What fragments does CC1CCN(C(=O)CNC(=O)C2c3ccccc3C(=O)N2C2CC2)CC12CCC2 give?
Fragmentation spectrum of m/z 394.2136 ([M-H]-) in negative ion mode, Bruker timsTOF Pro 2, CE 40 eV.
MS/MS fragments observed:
LARGE:
172.0770 [C11H10NO-]
MEDIUM:
131.0379 [C8H5NO-] / 132.0452 [C8H6NO-]
SMALL:
102.0345 [C7H4N-] / 144.0454 [C9H6NO-]
Collision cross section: 195.1
